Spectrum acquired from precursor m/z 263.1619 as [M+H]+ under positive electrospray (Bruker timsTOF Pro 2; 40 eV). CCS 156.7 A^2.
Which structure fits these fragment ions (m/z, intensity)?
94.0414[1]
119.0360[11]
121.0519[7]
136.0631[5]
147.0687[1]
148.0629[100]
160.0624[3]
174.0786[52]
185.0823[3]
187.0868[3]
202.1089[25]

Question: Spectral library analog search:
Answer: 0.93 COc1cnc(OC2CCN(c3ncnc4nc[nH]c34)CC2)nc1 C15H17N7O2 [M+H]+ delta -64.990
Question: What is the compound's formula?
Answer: C12H18N6O
Question: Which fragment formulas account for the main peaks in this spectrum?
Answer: 202.1089 C10H12N5+, 174.0786 C8H8N5+, 148.0629 C6H6N5+, 136.0631 C5H6N5+, 121.0519 C5H5N4+, 119.0360 C5H3N4+
Question: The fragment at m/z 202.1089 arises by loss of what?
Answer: C2H7NO
Question: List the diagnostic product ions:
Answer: 136.0631 = protonated adenine
Question: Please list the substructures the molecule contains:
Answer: alcohol, secondary amine, piperidine, imidazole, pyrimidine
Question: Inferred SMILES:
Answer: OCCNC1CCN(c2ncnc3nc[nH]c23)CC1
Question: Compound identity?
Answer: 2-{[1-(7H-purin-6-yl)piperidin-4-yl]amino}ethan-1-ol
